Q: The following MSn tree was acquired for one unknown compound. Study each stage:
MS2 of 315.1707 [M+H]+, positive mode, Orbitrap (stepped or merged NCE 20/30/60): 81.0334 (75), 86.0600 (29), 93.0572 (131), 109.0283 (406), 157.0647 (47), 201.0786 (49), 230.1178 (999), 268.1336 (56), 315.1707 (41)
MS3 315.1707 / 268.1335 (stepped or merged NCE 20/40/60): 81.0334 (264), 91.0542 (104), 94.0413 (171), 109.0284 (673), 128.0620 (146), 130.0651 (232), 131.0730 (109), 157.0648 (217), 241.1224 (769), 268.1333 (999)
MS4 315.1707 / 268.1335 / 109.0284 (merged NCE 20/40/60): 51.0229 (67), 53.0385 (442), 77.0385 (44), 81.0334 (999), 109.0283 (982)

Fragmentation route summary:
C18H23N2O3+, minus CH5NO gives C17H18NO2+, minus C11H13N gives C6H5O2+
Formula	C18H22N2O3
Smiles	CCOc1ccc(Oc2ccc(NC(=O)C(C)CN)cc2)cc1
